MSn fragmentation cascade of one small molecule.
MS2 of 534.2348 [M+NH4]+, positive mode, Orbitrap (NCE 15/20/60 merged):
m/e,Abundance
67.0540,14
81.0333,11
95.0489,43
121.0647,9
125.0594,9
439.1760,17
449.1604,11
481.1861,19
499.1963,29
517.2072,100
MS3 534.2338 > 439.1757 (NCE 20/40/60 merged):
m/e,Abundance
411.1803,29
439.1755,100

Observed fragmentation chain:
C27H36NO10+ -(C2H9NO3)-> C25H27O7+
So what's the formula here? C27H32O10. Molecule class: Eicosanoids. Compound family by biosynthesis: Terpenoids / Triterpenoids. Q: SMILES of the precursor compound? COC(=O)C(O)C1C2(C)CC3(O)C(C(=O)C2O)C24OC25CC(=O)OC(c2ccoc2)C5(C)CCC4C13C. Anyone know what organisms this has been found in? Khaya senegalensis, Khaya ivorensis, Khaya grandifoliola.
